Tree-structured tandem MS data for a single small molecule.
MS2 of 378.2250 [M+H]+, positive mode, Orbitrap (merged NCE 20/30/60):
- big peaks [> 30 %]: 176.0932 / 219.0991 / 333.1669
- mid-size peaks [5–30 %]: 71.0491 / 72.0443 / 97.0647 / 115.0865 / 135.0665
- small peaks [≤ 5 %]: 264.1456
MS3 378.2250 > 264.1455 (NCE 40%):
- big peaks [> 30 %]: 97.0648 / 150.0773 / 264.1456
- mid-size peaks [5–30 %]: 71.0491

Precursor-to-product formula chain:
C17H28N7O3+ -(C5H10N2O)-> C12H18N5O2+
1. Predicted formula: C17H27N7O3
2. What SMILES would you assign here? n1cnc2c(ncn2CC(O)C2CCCO2)c1N(C)CCNC(=O)N(C)C
